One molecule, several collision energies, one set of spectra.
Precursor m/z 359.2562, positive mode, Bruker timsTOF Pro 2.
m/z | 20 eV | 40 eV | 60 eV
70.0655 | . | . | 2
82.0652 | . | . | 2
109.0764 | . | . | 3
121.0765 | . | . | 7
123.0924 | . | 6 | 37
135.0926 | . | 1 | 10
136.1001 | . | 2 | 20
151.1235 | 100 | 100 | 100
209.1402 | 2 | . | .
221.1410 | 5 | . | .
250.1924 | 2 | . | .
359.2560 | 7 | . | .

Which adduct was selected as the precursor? [M+H]+. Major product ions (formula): 151.1235 C9H15N2+, 136.1001 C8H12N2+, 135.0926 C8H11N2+, 123.0924 C7H11N2+. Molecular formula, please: C19H30N6O. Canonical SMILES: C1CCc2nnc(C3CC(OC)CN3Cc3c(CC)nn(C)c3CC)n21.
